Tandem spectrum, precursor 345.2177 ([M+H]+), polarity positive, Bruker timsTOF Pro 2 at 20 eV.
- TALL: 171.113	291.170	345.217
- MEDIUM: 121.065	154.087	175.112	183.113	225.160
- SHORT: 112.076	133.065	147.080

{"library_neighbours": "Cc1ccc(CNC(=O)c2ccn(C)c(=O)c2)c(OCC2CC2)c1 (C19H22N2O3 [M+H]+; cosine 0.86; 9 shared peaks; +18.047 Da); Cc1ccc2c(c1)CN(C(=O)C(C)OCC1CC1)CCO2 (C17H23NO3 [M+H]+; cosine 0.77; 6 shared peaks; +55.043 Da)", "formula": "C20H28N2O3", "smiles": "CC(=O)N1CCC(C(=O)NCc2ccc(C)cc2OCC2CC2)CC1", "name": "1-acetyl-N-{[2-(cyclopropylmethoxy)-4-methylphenyl]methyl}piperidine-4-carboxamide"}
